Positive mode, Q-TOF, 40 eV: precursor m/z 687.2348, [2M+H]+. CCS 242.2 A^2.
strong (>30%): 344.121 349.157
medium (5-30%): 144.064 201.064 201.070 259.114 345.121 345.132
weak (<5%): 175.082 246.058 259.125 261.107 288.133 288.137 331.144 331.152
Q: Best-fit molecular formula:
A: C15H16F3N3O3
Q: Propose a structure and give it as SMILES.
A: CN(CC(O)C(F)(F)F)C(=O)NCc1cc(=O)[nH]c2ccccc12
